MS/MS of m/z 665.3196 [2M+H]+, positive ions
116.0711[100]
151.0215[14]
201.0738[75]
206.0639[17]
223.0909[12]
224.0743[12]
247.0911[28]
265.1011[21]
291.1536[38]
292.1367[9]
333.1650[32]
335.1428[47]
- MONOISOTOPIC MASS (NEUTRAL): 332.1558
- State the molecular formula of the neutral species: C18H24N2O2S
- Can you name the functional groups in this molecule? amide, thioether, benzene ring
- Compound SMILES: CC(=O)N1CC(NC(=O)c2cc(C)ccc2SC2CCCC2)C1
- Record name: N-(1-acetylazetidin-3-yl)-2-(cyclopentylsulfanyl)-5-methylbenzamide
- Instrument: Bruker timsTOF Pro 2
- Collision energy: 60 eV
- Collision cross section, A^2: 253.7
